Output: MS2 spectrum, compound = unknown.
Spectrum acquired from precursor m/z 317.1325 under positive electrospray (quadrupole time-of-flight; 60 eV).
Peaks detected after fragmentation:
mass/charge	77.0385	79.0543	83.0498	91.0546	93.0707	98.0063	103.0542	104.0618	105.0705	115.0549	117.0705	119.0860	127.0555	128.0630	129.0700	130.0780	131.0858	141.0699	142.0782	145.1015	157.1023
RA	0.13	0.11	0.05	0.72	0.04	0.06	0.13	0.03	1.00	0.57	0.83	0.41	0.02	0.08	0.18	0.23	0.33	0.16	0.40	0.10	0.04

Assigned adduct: [M+H]+. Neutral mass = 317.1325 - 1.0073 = 316.1252 Da.
Taking C17H20N2O2S from the 52 candidates at 10 ppm (+2.1 ppm error, RDBE 9).
MS2 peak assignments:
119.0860 C9H11+, loss of C8H10N2O2S
117.0705 C9H9+, loss of C8H12N2O2S
115.0549 C9H7+, loss of C8H14N2O2S
105.0705 C8H9+, loss of C9H12N2O2S
91.0546 C7H7+, loss of C10H14N2O2S
Interpreted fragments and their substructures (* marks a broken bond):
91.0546 *c1ccccc1C
Best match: Cc1ccccc1C1(C(=O)NCc2nccs2)CCOCC1 [C17H20N2O2S]
